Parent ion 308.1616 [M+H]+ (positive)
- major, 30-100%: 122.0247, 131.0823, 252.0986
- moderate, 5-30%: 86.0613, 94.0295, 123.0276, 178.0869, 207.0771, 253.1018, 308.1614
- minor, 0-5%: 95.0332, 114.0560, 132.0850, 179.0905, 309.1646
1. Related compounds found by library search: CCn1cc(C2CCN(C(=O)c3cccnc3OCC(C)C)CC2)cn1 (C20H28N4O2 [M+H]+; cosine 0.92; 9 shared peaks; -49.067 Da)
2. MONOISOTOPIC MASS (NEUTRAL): 307.1532
3. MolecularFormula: C15H21N3O4
4. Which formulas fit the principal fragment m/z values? 252.0986 C11H14N3O4+; 131.0823 C5H11N2O2+; 122.0247 C6H4NO2+; 94.0295 C5H4NO+; 86.0613 C4H8NO+
5. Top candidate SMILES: CC(C)COc1ccc(C(=O)N2CCOC(C(N)=O)C2)cn1
6. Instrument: Bruker timsTOF Pro 2
7. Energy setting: stepped 20/40/60 eV
